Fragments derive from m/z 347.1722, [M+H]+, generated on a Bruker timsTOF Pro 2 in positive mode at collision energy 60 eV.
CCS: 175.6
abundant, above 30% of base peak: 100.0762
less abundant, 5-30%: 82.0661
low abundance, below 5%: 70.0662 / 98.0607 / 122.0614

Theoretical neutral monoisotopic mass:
346.1641
Give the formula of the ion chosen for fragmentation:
C17H23N4O4+
Assigned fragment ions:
100.0762 C5H10NO+, 82.0661 C5H8N+, 70.0662 C4H8N+
Annotation, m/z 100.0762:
C5H10NO+
Neutral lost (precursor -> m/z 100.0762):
C12H13N3O3
Are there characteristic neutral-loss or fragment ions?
70.0662 = pyrrolinium (proline/pyrrolidine immonium)
Candidate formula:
C17H22N4O4
What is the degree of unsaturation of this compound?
9
Structural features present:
amide, alcohol, methoxy, tertiary amine, pyridine, pyrrolidine
Give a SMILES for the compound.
COc1cccc(CN(C)C(=O)c2coc(CN3CCC(O)C3)n2)n1
Exam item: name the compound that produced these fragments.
2-[(3-hydroxypyrrolidin-1-yl)methyl]-N-[(6-methoxypyridin-2-yl)methyl]-N-methyl-1,3-oxazole-4-carboxamide
